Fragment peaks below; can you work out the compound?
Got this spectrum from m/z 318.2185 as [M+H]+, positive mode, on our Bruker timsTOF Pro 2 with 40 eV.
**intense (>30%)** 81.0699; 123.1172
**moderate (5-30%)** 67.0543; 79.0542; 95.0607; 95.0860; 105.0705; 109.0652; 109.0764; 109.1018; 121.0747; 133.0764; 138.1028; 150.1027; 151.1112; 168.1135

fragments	168.1135 C8H14N3O+; 150.1027 C8H12N3+; 138.1028 C7H12N3+; 123.1172 C9H15+; 109.0652 C7H9O+; 95.0860 C7H11+; 81.0699 C6H9+; 79.0542 C6H7+
formula	C18H27N3O2
smiles	CC(C)=CC1C(C(=O)NC2CCOC2c2cnn(C)c2)C1(C)C
